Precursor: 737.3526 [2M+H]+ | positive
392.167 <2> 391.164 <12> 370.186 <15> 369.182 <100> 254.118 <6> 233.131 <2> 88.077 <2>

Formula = C21H24N2O4
Fragments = 369.182 C21H25N2O4+; 254.118 C16H16NO2+
Smiles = C(Oc1cccc(C)c1)C(=O)Nc1ccc(CC(=O)N2CCOCC2)cc1
Instrument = Bruker timsTOF Pro 2
Collision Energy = 40 eV
Ccs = 275.7
